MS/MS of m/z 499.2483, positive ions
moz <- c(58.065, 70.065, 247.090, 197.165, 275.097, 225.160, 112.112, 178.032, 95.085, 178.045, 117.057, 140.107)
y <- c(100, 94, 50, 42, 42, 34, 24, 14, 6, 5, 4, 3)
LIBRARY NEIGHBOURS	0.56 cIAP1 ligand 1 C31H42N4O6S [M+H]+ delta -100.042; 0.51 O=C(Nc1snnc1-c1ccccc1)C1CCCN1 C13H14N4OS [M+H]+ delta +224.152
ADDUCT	[M+H]+
FORMULA	C25H34N6O3S
FRAGMENTS	197.165 C11H21N2O+, 70.065 C4H8N+, 58.065 C3H8N+
CLASS	Carboxylic acids and derivatives / Amino acids, peptides, and analogues
SMILES	CNC(C)C(=O)NC(C(=O)N1CCCC1C(=O)Nc1snnc1-c1ccccc1)C1CCCCC1
INSTRUMENT	Orbitrap ID-X
COLLISION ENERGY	merged NCE 15/20/30/60
